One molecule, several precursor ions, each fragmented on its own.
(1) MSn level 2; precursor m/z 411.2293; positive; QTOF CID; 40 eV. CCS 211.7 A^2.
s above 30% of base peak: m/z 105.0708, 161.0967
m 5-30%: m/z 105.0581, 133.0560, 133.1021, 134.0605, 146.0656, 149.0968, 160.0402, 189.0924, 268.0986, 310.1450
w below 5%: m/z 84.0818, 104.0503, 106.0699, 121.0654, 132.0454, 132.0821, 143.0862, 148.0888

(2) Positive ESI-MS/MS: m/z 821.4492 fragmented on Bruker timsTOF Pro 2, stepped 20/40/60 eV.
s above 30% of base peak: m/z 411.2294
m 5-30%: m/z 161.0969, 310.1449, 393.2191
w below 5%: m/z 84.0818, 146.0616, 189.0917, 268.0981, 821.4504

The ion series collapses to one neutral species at 410.2220 from 411.2293 as [M+H]+, 410.2210 from 821.4492 as [2M+H]+.
Question: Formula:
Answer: C24H30N2O4
Question: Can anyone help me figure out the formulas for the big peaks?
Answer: from the [2M+H]+ precursor, 411.2294 C24H31N2O4+; 393.2191 C24H29N2O3+; 310.1449 C19H20NO3+; 161.0969 C11H13O+
Question: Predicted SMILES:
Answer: Cc1ccc(C(C)C)c(OCC(=O)Nc2cccc(C(=O)N3CCCC(O)C3)c2)c1
